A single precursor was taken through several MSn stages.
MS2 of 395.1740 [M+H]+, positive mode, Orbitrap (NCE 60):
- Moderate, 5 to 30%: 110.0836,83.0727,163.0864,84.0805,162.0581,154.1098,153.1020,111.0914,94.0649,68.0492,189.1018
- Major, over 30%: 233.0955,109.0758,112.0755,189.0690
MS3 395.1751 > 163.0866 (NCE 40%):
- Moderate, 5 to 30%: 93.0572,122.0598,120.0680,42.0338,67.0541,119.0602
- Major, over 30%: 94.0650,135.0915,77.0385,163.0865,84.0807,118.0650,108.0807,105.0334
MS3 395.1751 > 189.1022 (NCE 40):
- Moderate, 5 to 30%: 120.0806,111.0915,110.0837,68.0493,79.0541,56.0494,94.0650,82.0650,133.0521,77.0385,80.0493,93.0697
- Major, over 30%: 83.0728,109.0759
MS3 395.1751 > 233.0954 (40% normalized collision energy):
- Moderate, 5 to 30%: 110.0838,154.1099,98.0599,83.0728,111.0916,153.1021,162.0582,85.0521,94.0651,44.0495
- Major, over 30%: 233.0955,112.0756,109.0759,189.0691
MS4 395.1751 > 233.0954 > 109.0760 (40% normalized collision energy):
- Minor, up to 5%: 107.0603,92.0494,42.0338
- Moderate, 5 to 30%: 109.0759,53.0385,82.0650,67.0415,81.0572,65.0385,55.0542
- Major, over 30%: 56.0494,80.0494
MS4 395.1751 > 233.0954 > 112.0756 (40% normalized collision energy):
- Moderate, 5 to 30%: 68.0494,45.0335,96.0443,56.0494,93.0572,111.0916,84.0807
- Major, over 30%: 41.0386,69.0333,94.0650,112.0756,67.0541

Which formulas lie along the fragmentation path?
C18H27N4O4S+ -(C9H16N2O3S)-> C9H11N2O+
C18H27N4O4S+ -(C7H14N2O3S)-> C11H13N2O+
C18H27N4O4S+ -(C9H10N2O)-> C9H17N2O3S+ -(C3H8O3S)-> C6H9N2+
C18H27N4O4S+ -(C9H10N2O)-> C9H17N2O3S+ -(C3H7NO2S)-> C6H10NO+
formula: C18H26N4O4S
smiles: Cc1nn(CCNC(=O)C2CCN(S(C)(=O)=O)CC2)c(C)c1-c1ccco1
